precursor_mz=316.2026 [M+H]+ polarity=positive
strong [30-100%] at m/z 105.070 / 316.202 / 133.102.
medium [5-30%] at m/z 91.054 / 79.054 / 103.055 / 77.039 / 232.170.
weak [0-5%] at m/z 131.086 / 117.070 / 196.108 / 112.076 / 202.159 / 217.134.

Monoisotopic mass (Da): 315.1947. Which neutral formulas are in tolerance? C18H25N3O2 (+2.1 ppm), C15H29ClF3N (+4.0 ppm), C15H29N3O2S (-8.6 ppm), C13H23F2N7 (-9.4 ppm); 18 CHNOPSFCl formulas within 10 ppm. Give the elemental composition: C18H25N3O2. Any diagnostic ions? 91.054 = benzyl/tropylium, 77.039 = phenyl. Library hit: (2R,6R)-4-[2-(4-ethylphenyl)ethyl]-2-methyl-6-(5-methyl-1,3,4-oxadiazol-2-yl)morpholine. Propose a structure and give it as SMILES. CCc1ccc(CCN2CC(C)OC(c3nnc(C)o3)C2)cc1. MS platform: Bruker timsTOF Pro 2. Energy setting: 20/40/60 eV combined. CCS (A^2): 181.1.
